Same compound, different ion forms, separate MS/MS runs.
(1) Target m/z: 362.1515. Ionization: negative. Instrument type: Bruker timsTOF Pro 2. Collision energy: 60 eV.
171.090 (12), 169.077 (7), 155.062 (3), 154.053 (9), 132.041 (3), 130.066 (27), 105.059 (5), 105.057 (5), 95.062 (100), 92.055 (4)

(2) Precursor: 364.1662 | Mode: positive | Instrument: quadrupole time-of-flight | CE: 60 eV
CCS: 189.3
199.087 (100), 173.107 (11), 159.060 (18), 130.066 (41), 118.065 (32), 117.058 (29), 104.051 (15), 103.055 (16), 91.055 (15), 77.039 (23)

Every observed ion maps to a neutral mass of 363.1588 from 362.1515 as [M-H]-, 363.1589 from 364.1662 as [M+H]+.
Which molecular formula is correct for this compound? C21H21N3O3. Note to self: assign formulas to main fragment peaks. from the [M-H]- precursor, 169.077 C11H9N2-, 155.062 C10H7N2-, 154.053 C10H6N2-, 105.059 C7H7N-, 95.062 C5H7N2-. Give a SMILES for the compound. COC(=O)c1cccc(NC(=O)c2c(C)nn(-c3ccccc3)c2C)c1C.
